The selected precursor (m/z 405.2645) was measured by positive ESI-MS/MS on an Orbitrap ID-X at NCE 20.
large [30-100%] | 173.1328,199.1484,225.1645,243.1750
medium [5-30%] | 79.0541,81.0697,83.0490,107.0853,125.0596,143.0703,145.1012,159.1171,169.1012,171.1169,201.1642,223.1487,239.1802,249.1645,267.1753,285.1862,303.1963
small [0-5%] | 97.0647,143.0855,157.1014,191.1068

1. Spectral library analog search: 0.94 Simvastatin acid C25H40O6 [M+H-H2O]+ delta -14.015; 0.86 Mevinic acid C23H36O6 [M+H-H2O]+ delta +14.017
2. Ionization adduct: [M+H]+
3. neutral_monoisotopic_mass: 404.2563
4. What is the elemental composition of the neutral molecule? C24H36O5
5. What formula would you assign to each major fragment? 285.1862 C19H25O2+; 243.1750 C17H23O+; 225.1645 C17H21+; 199.1484 C15H19+; 173.1328 C13H17+
6. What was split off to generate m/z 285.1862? C5H12O3
7. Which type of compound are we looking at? Lactones / Delta valerolactones
8. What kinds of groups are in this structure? ester; lactone; alcohol
9. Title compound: lovastatin
10. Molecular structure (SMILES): CCC(C)C(=O)OC1CC(C)C=C2C=CC(C)C(CCC3CC(O)CC(=O)O3)C21
